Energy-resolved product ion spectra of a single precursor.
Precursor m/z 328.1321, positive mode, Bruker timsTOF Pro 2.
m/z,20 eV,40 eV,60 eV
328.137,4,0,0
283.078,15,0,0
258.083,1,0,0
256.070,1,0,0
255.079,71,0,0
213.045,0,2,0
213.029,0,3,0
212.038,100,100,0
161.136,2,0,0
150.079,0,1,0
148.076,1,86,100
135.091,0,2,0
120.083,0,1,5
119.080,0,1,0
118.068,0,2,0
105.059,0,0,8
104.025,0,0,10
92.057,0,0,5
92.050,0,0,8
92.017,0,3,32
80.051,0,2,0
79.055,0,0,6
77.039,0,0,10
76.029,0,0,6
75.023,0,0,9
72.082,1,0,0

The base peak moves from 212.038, C9H10NO3S+, at the lowest energy to 148.076, C9H10NO+, at the highest.
1. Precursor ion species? [M+H]+
2. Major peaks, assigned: 255.079 C11H15N2O3S+, 212.038 C9H10NO3S+, 148.076 C9H10NO+, 92.017 C2H6NOS+
3. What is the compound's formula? C14H21N3O4S
4. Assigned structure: CN(C)S(=O)(=O)c1ccc(C(=O)NC(C)C(=O)NCC)cc1
